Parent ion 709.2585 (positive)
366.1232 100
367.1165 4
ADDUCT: [2M+Na]+
NEUTRAL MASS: 343.1332
FORMULA: C18H18FN3O3
RDBE: 11
INSTRUMENT: Bruker timsTOF Pro 2
COLLISION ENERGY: 40 eV
CCS: 253.9
